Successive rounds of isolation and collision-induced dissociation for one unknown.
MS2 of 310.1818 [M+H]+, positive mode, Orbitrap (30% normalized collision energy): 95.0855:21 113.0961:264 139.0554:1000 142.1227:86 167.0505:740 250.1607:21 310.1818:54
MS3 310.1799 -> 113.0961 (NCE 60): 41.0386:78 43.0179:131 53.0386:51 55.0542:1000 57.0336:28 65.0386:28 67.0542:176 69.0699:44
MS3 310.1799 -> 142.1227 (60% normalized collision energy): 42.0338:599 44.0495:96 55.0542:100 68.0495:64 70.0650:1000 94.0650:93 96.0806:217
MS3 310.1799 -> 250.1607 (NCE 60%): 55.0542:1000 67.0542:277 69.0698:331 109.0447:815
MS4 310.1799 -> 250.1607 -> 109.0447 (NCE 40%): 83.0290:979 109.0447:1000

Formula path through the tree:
C17H25FNO3+ -(C10H12FNO2)-> C7H13O+
C17H25FNO3+ -(C9H9FO2)-> C8H16NO+
C17H25FNO3+ -(C2H4O2)-> C15H21FNO+ -(C8H15NO)-> C7H6F+
Question: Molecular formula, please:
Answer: C17H24FNO3
Question: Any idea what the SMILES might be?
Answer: c1cc(F)ccc1C(C(=O)OC)N(C)CCC1CCOCC1
